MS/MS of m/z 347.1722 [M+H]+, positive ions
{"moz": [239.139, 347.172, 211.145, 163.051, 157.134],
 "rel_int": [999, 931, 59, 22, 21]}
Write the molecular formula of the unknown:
C17H22N4O4
Assigned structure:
O=C(CCc1nc(-c2ccco2)no1)N1CCN(C2CCOC2)CC1
Instrument:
Bruker timsTOF Pro 2
Which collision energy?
20 eV
CCS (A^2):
172.5
